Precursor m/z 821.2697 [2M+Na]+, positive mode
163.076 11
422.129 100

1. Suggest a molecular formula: C21H19F2N3O3
2. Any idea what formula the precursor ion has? C42H38F4N6NaO6+
3. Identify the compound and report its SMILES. Cc1cc(C(=O)NCc2ccc3c(c2)OCCCO3)nn1-c1c(F)cccc1F
4. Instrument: Bruker timsTOF Pro 2
5. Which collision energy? 60 eV
6. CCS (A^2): 284.0
